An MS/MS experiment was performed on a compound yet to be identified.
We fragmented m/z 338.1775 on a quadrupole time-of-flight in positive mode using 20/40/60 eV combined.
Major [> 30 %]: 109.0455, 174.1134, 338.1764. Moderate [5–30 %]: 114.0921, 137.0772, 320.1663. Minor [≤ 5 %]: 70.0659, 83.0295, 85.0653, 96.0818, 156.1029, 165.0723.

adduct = [M+H]+
precursor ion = C18H25FNO4+
diagnostic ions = 109.0455 = fluorobenzyl
formula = C18H24FNO4
rdbe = 7
smiles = CC(Cc1ccccc1F)C(=O)N(CCC(=O)O)CC1CCCO1
name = 3-{2-[(2-fluorophenyl)methyl]-N-[(oxolan-2-yl)methyl]propanamido}propanoic acid
